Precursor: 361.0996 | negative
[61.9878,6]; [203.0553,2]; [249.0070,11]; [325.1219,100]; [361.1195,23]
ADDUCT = [M+Cl]-
NEUTRAL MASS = 326.1300
FORMULA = C15H22N2O4S
PRECURSOR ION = C15H22ClN2O4S-
FRAGMENTS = 325.1219 C15H21N2O4S-
SMILES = Cc1cc(C(=O)NC2CCCOCC2)cc(S(N)(=O)=O)c1C
INSTRUMENT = Orbitrap ID-X
COLLISION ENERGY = NCE 30%
